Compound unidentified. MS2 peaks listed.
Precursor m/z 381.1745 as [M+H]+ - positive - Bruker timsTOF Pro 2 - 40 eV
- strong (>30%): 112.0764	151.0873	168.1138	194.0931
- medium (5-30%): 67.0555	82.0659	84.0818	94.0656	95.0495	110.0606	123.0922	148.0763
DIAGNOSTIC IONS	84.0818 = tetrahydropyridinium (piperidine type)
FORMULA	C18H22F2N4O3
SMILES	Cc1noc(C2CCN(C(=O)NCCc3ccccc3OC(F)F)CC2)n1
